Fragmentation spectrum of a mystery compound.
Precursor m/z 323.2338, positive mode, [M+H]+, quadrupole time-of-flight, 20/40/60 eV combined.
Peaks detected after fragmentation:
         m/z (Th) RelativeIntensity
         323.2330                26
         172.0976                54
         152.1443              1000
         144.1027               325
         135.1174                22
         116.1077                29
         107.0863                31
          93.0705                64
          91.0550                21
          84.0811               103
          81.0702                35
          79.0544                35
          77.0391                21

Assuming [M+H]+, what neutral mass results? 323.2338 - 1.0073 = 322.2265 Da.
How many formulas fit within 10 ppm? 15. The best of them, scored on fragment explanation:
C18H30N2O3 +2.7 ppm, 100%
C16H27FN6 -5.0 ppm, 77%
C12H31N6O2P +5.9 ppm, 86%
C11H27FN8O2 +7.5 ppm, 86%
On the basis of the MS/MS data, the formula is C18H30N2O3 (+2.7 ppm; 5 rings and double bonds).
Given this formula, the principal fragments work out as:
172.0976 C8H14NO3+, loss of C10H17N
152.1443 C10H18N+, loss of C8H13NO3
144.1027 C7H14NO2+, loss of C11H17NO
107.0863 C8H11+, loss of C10H20N2O3
93.0705 C7H9+, loss of C11H22N2O3
84.0811 C5H10N+, loss of C13H21NO3; tetrahydropyridinium (piperidine type)
81.0702 C6H9+, loss of C12H22N2O3
79.0544 C6H7+, loss of C12H24N2O3
Substructures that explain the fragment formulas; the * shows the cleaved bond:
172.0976 *C(=O)C(NC(=O)COC)C(C)C
152.1443 *N1CCCC2(CC=CCC2)C1
144.1027 *C(NC(=O)COC)C(C)C
81.0702 *C1(*)CC=CCC1
The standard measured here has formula C18H30N2O3 and structure COCC(=O)NC(C(=O)N1CCCC2(CC=CCC2)C1)C(C)C.
